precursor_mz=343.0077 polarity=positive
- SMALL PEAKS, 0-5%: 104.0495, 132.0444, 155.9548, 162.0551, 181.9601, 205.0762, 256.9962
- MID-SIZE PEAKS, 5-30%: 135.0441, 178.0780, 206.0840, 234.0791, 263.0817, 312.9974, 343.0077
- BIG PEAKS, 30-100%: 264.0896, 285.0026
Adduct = [M+H]+
Formula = C16H11BrN2O2
Fragments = 312.9974 C15H10BrN2O+, 285.0026 C14H10BrN2+, 264.0896 C16H12N2O2+, 263.0817 C16H11N2O2+, 234.0791 C15H10N2O+
Smiles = Brc1cccc(-c2cc(-c3ccc4c(c3)OCO4)[nH]n2)c1
Instrument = Orbitrap ID-X
Collision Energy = NCE 45
